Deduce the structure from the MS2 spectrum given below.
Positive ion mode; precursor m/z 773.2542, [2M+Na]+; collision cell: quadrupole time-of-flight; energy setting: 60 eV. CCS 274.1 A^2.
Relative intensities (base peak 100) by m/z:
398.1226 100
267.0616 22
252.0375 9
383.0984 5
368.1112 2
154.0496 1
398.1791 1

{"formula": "C20H17N5O3", "smiles": "COc1ccc(NC(=O)c2cnccn2)cc1OCc1cn2ccccc2n1", "name": "N-[3-({imidazo[1,2-a]pyridin-2-yl}methoxy)-4-methoxyphenyl]pyrazine-2-carboxamide"}
